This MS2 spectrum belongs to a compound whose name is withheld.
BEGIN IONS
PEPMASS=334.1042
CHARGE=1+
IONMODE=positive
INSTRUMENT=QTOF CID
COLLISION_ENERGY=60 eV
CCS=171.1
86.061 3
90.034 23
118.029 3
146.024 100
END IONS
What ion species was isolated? [M+H]+
Empirical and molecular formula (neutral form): C15H15N3O6
Can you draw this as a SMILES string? O=C(O)C1COCCN1C(=O)Cn1c(=O)[nH]c2ccccc2c1=O
